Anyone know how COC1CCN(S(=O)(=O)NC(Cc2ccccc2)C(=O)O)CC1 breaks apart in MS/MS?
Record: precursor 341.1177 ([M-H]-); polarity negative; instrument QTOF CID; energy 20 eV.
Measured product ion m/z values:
64.9709 (2, HO2S-), 118.0664 (100, C8H8N-), 182.0280 (8, C8H8NO2S-), 198.0229 (3, C8H8NO3S-), 226.0182 (36, C9H8NO4S-), 341.1164 (5, C15H21N2O5S-)
CCS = 180.6
